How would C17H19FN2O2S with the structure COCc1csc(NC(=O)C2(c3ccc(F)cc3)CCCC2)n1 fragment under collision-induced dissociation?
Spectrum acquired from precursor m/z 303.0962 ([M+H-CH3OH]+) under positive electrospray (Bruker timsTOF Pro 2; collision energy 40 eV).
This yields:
(67.054, 4),
(109.045, 100),
(163.092, 49)
Ion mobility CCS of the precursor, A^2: 168.9
